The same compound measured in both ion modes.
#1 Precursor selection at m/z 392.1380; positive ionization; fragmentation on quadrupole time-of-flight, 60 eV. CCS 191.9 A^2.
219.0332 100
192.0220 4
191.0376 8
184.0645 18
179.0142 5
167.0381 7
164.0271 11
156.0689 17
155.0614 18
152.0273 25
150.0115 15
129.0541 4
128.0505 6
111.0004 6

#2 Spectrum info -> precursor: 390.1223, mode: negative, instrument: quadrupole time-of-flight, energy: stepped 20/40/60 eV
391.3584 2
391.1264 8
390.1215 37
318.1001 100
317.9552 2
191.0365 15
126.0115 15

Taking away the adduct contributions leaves 391.1307 from 392.1380 as [M+H]+, 391.1296 from 390.1223 as [M-H]-.
Formula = C19H22ClN3O4
Fragments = from the [M-H]- precursor, 318.1001 C16H17ClN3O2-
Smiles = Cc1c(C(=O)N(CCC(=O)O)C2CCOCC2)cnn1-c1ccccc1Cl
